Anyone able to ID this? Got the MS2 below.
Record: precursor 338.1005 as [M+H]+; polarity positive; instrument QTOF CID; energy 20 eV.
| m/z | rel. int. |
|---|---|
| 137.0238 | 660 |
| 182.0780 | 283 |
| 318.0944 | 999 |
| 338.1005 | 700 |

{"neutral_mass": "337.0926", "precursor_ion": "C17H15F3NO3+", "fragments": "318.0944 C17H14F2NO3+, 182.0780 C10H10F2N+, 137.0238 C7H5O3+", "neutral_losses": "FH (hydrogen fluoride) to 318.0944", "formula": "C17H14F3NO3", "rdbe": "10", "groups": "amide, phenol, benzene ring, pyrrolidine, aryl fluoride", "smiles": "O=C(c1ccc(O)cc1O)N1CCC(F)(c2cc(F)cc(F)c2)C1"}
